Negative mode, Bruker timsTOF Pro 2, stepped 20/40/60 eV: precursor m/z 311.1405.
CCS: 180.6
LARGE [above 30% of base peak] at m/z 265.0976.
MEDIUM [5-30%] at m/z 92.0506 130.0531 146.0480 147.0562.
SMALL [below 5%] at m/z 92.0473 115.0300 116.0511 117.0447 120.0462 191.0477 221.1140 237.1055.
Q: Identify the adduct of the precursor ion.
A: [M-H]-
Q: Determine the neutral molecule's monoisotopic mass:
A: 312.1474
Q: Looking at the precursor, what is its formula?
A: C18H19N2O3-
Q: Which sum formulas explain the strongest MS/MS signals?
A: 265.0976 C16H13N2O2-, 147.0562 C8H7N2O-, 146.0480 C8H6N2O-, 130.0531 C5H8NO3-, 120.0462 C7H6NO-, 116.0511 C8H6N-, 92.0506 C6H6N-
Q: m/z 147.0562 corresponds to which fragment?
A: C8H7N2O-
Q: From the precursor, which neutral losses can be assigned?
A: C2H6O (ethanol) to 265.0976
Q: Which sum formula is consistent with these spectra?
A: C18H20N2O3
Q: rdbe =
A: 10
Q: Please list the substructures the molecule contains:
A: ester, amide, benzene ring, pyridine
Q: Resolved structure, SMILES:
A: CCOC(=O)C(Cc1ccccc1)NC(=O)c1ccc(C)nc1
